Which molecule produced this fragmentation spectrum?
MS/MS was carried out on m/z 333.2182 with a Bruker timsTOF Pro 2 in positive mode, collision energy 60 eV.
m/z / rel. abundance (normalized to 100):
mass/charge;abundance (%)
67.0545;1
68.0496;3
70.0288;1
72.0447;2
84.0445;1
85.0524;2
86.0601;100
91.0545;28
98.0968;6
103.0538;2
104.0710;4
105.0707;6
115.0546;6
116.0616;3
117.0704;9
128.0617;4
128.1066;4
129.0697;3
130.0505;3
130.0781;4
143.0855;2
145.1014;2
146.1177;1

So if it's [M+H]+, the molecule itself is 333.2182 - 1.0073 = 332.2109 Da.
Tolerance 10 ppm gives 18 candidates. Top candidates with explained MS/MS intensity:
C19H28N2O3 +2.8 ppm, 100%
C17H25FN6 -4.7 ppm, 96%
C13H29N6O2P +5.9 ppm, 87%
m/z 146.1177 fits C19H28N2O3 (as C7H16NO2+) and rules out C17H25FN6.
Top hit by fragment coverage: C19H28N2O3 [+2.8 ppm, RDBE 7]
Taking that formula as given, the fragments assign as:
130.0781 C10H10+, loss of C9H19N2O3
117.0704 C9H9+, loss of C10H20N2O3
115.0546 C9H7+, loss of C10H22N2O3
105.0707 C8H9+, loss of C11H20N2O3
98.0968 C6H12N+, loss of C13H17NO3
91.0545 C7H7+, loss of C12H22N2O3; benzyl/tropylium
86.0601 C4H8NO+, loss of C15H21NO2
Hence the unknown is CC(O)CC1COCCN1C(=O)NCC1(Cc2ccccc2)CC1, corresponding to C19H28N2O3.
